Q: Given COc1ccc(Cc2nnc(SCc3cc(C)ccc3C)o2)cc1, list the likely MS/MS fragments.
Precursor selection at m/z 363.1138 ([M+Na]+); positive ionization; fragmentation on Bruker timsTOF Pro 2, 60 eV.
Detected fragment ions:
tall [over 30%] at m/z 91.055 119.085 [C9H11+].
medium [5 to 30%] at m/z 65.039 [C5H5+] 69.032 77.038 [C6H5+] 79.054 [C6H7+] 91.053 103.052 103.054 [C8H7+] 115.054 116.060 119.093.
short [up to 5%] at m/z 105.071 108.038 118.072.
CCS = 188.8
